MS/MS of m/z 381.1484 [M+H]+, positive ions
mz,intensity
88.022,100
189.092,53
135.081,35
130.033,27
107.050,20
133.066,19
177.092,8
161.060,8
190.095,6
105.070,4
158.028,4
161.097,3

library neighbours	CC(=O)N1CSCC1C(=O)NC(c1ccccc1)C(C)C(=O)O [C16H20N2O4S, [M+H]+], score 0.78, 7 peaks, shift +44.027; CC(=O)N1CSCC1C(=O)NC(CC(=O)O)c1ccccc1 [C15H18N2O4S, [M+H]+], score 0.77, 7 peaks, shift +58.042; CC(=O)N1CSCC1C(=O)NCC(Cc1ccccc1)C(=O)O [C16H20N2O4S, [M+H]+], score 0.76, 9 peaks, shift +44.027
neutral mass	380.1406
formula	C18H24N2O5S
groups	carboxylic acid, amide, thioether, benzene ring
smiles	CCOc1ccc(CC(CNC(=O)C2CSCN2C(C)=O)C(=O)O)cc1
instrument	Bruker timsTOF Pro 2
collision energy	40 eV
ccs	179.9
